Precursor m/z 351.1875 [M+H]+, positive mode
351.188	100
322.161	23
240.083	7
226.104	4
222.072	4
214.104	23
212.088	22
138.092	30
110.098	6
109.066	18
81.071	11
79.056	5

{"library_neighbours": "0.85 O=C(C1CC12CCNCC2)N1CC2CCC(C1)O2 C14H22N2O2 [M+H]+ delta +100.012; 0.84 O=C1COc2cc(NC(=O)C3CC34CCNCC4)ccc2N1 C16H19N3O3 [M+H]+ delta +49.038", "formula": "C22H23FN2O", "fragments": "322.161 C21H21FNO+; 214.104 C14H13FN+; 138.092 C8H12NO+", "smiles": "O=C(C1CC12CCNCC2)N1CCc2cc(-c3cccc(F)c3)ccc21", "name": "1-{6-azaspiro[2.5]octane-1-carbonyl}-5-(3-fluorophenyl)-2,3-dihydro-1H-indole", "instrument": "Bruker timsTOF Pro 2", "collision_energy": "stepped 20/40/60 eV", "ccs": "193.8"}
